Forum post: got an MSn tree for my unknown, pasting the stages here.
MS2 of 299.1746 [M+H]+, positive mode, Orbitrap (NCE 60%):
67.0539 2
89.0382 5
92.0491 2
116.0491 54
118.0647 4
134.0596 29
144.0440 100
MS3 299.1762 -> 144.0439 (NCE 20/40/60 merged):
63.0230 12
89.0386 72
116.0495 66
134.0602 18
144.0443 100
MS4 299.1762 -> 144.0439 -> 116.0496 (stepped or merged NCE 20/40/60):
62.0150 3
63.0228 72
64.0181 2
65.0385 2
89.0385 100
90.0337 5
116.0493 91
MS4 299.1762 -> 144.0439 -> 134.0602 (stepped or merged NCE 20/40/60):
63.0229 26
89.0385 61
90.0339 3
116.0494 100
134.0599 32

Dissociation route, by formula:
C18H23N2O2+ -(C9H17NO)-> C9H6NO+ -(CO)-> C8H6N+
Neutral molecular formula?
C18H22N2O2
Proposed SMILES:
c12ccccn1cc(C(=O)NCC1CCOC3(CCC3)C1)c2
